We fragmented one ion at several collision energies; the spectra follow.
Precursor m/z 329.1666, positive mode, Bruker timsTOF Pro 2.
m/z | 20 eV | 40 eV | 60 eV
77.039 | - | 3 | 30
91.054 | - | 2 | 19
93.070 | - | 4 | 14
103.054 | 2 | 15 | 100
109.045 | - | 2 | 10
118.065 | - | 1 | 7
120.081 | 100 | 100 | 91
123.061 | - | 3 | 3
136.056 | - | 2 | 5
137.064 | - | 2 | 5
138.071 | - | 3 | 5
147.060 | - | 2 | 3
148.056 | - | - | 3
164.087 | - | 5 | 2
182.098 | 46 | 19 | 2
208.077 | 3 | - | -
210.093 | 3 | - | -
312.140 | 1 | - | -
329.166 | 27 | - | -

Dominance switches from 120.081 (C8H10N+) to 103.054 (C8H7+) across the collision energy range.
Adduct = [M+H]+
Formula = C19H21FN2O2
Smiles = c1cc(F)cc(C2CN(C(=O)C(N)Cc3ccccc3)CCO2)c1
